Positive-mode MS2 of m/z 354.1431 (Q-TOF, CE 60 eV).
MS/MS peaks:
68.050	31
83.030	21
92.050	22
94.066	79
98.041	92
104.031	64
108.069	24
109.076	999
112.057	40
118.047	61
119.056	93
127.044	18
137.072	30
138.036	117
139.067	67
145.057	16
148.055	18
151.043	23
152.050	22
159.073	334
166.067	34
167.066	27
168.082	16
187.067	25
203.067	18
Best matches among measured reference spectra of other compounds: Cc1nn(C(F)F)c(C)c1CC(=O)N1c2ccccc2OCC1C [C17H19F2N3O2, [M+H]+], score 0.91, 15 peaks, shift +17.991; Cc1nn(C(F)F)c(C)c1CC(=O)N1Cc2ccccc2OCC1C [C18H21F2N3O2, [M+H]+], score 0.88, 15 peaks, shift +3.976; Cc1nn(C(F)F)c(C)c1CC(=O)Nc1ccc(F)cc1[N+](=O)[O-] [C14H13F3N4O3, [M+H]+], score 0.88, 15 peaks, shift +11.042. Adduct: [M+H]+. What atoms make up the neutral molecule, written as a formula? C17H18F3N3O2. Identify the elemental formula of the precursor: C17H19F3N3O2+. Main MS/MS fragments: 166.067 C9H9FNO+, 159.073 C7H9F2N2+, 138.036 C7H5FNO+, 109.076 C6H9N2+, 68.050 C4H6N+. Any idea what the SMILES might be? Cc1nn(C(F)F)c(C)c1CC(=O)N1CC(C)Oc2cc(F)ccc21.
